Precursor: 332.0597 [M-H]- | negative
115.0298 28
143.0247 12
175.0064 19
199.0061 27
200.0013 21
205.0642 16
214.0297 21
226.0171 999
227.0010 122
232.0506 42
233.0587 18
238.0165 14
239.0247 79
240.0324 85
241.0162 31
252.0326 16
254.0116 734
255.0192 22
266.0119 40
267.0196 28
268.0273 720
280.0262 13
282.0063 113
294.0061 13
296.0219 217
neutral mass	333.0680
formula	C16H13ClFN3O2
class	Diazanaphthalenes / Benzodiazines
smiles	COc1cc2ncnc(Nc3ccc(Cl)cc3F)c2cc1OC
instrument	Orbitrap ID-X
collision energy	NCE 60%
